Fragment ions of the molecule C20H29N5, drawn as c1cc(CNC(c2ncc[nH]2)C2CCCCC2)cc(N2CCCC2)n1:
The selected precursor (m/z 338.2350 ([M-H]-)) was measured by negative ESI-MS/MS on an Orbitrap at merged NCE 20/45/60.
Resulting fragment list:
Large: m/z 338.2353 [C20H28N5-]
Medium: m/z 163.1241 [C10H15N2-] 80.0376 [C4H4N2-]
Small: m/z 119.0607 161.1076
